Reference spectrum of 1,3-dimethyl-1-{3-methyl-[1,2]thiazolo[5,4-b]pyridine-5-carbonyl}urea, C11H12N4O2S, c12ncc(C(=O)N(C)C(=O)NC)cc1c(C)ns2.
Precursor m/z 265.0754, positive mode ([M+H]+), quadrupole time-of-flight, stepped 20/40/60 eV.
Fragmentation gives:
210.051,6
208.055,100
179.028,29
167.028,9
151.033,19
149.017,17
110.007,12
82.995,7
CCS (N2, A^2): 159.0
